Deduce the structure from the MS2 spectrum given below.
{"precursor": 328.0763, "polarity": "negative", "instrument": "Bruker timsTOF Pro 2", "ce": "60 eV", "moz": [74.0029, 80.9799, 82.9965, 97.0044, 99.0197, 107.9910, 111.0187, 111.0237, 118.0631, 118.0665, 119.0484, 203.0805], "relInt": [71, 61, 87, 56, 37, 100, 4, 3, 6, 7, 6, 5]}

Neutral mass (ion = [M-H]-): 328.0763 + 1.0073 = 329.0836 Da.
70 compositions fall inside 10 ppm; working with C16H15N3O3S (+0.5 ppm; RDBE 11).
Explained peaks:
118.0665 C8H8N-, loss of C8H6N2O3S
111.0187 C4H3N2O2-, loss of C12H11NOS
99.0197 C3H3N2O2-, loss of C13H11NOS
97.0044 C3HN2O2-, loss of C13H13NOS
82.9965 C4H3S-, loss of C12H11N3O3
80.9799 C4HS-, loss of C12H13N3O3
Cleaved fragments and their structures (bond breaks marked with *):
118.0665 *NCCc1ccccc1
99.0197 *Cn1nc(*)oc1=O
97.0044 *Cn1nc(*)oc1=O
82.9965 *c1cccs1
Candidate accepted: O=C(Cn1nc(-c2cccs2)oc1=O)NCCc1ccccc1, C16H15N3O3S.
